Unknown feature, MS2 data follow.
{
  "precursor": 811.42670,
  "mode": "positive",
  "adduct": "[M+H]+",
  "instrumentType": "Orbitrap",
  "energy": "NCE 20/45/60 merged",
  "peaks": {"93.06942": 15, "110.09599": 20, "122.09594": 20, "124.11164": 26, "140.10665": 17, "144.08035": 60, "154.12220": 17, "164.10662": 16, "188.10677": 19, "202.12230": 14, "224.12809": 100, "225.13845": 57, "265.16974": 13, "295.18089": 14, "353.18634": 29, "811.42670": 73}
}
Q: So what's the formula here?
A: C46H58N4O9
Q: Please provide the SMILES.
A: CCC1(O)CC2CN(CCc3c([nH]c4ccccc34)C(C(=O)OC)(c3cc4c(cc3OC)N(C)C3C(O)(C(=O)OC)C(OC(C)=O)C5(CC)C=CCN6CCC43C65)C2)C1
Q: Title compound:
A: vinblastine
Q: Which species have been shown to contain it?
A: Catharanthus roseus, Catharanthus trichophyllus, among others
